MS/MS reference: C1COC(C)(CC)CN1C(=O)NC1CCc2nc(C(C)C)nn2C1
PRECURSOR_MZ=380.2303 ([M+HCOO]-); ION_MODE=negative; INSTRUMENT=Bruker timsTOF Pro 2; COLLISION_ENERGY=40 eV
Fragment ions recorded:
71.050	8
98.098	7
128.107	10
162.104	14
179.131	11
205.110	100
334.225	50
335.220	3
Collision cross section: 202.6
